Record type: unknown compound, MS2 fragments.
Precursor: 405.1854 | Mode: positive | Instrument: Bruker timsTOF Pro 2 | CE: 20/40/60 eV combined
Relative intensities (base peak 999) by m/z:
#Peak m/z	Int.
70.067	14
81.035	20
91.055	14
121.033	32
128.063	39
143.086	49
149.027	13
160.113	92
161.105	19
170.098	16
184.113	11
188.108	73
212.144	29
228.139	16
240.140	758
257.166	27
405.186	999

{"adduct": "[M+H]+", "formula": "C21H28N2O4S", "smiles": "CC(C)c1oc(C2CCCN2C(=O)CCCS(C)(=O)=O)nc1-c1ccccc1"}
